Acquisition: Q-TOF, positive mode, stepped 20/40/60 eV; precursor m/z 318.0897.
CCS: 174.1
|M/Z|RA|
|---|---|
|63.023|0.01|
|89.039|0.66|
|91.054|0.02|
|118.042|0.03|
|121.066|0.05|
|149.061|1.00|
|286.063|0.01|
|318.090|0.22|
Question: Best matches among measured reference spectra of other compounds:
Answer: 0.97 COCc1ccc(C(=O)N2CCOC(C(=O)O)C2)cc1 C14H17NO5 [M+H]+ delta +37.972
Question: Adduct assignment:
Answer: [M+H]+
Question: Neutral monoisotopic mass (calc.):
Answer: 317.0819
Question: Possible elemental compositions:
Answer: C10H16ClN7OS (-0.4 ppm), C17H16ClNO3 (+1.7 ppm), C16H16NO4P (+2.3 ppm), C13H14F3N3OS (+4.6 ppm); 60 CHNOPSFCl formulas within 10 ppm
Question: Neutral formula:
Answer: C17H16ClNO3
Question: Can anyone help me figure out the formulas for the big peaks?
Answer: 149.061 C9H9O2+, 121.066 C8H9O+, 89.039 C7H5+
Question: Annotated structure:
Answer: COCc1ccc(C(=O)N2CCOc3c(Cl)cccc32)cc1
Question: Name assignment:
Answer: 8-chloro-4-[4-(methoxymethyl)benzoyl]-3,4-dihydro-2H-1,4-benzoxazine
